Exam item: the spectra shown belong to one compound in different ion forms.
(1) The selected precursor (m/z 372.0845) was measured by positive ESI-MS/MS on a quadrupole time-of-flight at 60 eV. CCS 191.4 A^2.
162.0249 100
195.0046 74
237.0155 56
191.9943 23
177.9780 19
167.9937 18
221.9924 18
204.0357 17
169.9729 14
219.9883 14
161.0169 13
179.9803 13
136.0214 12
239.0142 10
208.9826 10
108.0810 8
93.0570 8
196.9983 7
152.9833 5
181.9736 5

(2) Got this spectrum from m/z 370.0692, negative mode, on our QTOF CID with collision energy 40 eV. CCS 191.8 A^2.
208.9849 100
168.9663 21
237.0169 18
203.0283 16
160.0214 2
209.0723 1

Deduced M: 371.0772 from 372.0845 as [M+H]+; 371.0765 from 370.0692 as [M-H]-.
Question: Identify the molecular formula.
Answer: C18H17N3O2S2
Question: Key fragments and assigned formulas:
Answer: from the [M+H]+ precursor, 237.0155 C10H9N2OS2+; 221.9924 C9H6N2OS2+; 204.0357 C10H8N2OS+; 195.0046 C8H7N2S2+; 162.0249 C8H6N2S+
Question: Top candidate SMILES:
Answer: c1(C)ccc(NC(=O)Cc2nc3sc4c(c3c(=O)[nH]2)CCCS4)cc1
Question: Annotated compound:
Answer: N-(4-methylphenyl)-2-{3-oxo-8,10-dithia-4,6-diazatricyclo[7.4.0.0,2,7]trideca-1(9),2(7),5-trien-5-yl}acetamide
